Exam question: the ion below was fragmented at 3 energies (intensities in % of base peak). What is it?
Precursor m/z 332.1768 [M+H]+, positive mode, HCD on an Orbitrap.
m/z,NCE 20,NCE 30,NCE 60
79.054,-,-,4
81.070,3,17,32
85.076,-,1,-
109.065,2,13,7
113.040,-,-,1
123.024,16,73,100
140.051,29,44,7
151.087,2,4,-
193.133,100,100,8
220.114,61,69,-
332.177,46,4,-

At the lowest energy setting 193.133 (C11H17N2O+) is the base peak; at the highest, 123.024 (C7H4FO+) is.
formula: C18H22FN3O2
smiles: n1c(C(C)C)noc1C1(NC(=O)c2ccccc2F)CCCCC1
name: 2-FLUORO-N-{1-[3-(PROPAN-2-YL)-1,2,4-OXADIAZOL-5-YL]CYCLOHEXYL}BENZAMIDE
